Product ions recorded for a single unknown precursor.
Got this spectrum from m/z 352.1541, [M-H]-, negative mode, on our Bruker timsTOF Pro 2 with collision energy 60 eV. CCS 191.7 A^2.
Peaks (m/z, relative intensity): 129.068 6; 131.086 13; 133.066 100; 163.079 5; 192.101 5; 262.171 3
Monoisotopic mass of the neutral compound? 353.1627. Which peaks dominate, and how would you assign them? 192.101 C11H14NO2-; 133.066 C9H9O-; 131.086 C10H11-. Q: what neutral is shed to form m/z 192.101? C10H8O2. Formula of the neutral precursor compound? C21H23NO4. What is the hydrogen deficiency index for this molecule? 11. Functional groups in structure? carboxylic acid; amide; benzene ring. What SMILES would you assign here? Cc1cccc(CC(CNC(=O)C2CCOc3ccccc32)C(=O)O)c1.
